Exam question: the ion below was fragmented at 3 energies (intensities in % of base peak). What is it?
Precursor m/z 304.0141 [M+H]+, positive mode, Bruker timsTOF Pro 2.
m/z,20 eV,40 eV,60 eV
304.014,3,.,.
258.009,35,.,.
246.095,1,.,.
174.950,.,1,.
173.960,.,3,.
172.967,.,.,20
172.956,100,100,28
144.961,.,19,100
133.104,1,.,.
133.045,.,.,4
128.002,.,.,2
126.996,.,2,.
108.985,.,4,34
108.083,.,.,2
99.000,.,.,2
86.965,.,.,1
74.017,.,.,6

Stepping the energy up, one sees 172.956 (C7H3Cl2O+) lose its lead to 144.961 (C6H3Cl2+).
{"fragments": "258.009 C11H10Cl2NO2+, 172.956 C7H3Cl2O+, 144.961 C6H3Cl2+, 108.985 C6H2Cl+", "formula": "C12H11Cl2NO4", "smiles": "O=C(O)C1COCCN1C(=O)c1cc(Cl)ccc1Cl"}
